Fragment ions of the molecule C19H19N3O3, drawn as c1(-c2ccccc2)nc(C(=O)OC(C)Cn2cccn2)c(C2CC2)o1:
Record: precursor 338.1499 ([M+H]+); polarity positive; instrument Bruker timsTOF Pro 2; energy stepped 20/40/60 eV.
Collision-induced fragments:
# High, > 30 %
109.0763 [C6H9N2+] 184.0762 [C12H10NO+] 212.0712 [C13H10NO2+] 338.1503 [C19H20N3O3+]
# Mid, 5–30 %
81.0450 [C4H5N2+] 103.0546 104.0497 270.1129 [C16H16NO3+]
Ion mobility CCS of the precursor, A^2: 180.6
